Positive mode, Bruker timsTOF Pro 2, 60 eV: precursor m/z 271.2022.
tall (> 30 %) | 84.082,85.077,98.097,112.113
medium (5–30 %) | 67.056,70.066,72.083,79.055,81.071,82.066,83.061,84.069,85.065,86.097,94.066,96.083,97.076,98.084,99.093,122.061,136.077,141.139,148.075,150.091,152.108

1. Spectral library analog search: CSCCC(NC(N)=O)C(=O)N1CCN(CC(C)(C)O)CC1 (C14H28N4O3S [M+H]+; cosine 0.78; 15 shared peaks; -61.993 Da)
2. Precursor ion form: [M+H]+
3. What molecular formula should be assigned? C14H26N2O3
4. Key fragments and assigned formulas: 141.139 C8H17N2+; 112.113 C7H14N+; 98.097 C6H12N+; 85.077 C4H9N2+; 84.082 C5H10N+; 84.069 C4H8N2+; 83.061 C4H7N2+; 67.056 C5H7+
5. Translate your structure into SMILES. C(C)(C)(O)CN1CCN(C(=O)C2CCOCC2)CC1
